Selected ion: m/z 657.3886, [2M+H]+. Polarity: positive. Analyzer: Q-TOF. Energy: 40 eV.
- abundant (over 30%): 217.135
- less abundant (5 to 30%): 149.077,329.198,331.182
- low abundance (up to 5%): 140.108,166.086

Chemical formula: C18H24N4O2. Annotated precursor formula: C36H49N8O4+. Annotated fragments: 329.198 C18H25N4O2+; 217.135 C13H17N2O+. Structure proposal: CC(C)c1noc(C(C)Nc2cccc(N3CCCCC3=O)c2)n1.
